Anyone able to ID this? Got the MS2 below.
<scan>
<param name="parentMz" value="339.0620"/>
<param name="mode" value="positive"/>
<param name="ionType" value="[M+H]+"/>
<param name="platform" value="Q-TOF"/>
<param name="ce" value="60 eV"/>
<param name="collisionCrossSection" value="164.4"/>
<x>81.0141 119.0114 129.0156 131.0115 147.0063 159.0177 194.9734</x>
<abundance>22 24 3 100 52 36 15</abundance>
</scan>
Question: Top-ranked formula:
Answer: C12H13F3N2O4S
Question: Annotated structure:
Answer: COC1CC(C(N)=O)N(S(=O)(=O)c2ccc(F)c(F)c2F)C1
